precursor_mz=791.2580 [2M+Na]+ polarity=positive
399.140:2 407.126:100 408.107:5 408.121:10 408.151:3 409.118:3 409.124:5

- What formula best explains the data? C17H24N2O6S
- MS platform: Bruker timsTOF Pro 2
- Collision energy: 60 eV
- Collision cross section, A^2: 270.1
